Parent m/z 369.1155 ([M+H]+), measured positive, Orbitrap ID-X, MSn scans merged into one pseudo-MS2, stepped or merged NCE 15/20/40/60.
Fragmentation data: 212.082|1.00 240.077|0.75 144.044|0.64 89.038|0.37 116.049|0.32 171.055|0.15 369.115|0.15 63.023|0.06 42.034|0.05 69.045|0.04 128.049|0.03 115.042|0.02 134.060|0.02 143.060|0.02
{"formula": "C19H14F2N4O2", "groups": "amide; benzene ring; indole; aryl fluoride", "smiles": "c1c(F)ccc(NC(=O)Cn2c(-c3nnc(C)o3)cc3ccccc32)c1F"}
